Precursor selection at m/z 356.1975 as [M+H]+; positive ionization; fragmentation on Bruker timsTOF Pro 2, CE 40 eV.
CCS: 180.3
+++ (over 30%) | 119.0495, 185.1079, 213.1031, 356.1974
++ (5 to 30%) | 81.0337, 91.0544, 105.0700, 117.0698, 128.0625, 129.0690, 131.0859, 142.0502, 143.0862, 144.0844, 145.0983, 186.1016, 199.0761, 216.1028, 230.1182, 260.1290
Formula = C20H25N3O3
Smiles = Cc1cc(C)n(Cc2cccc(C(=O)N3CCOCC34CCOC4)c2)n1
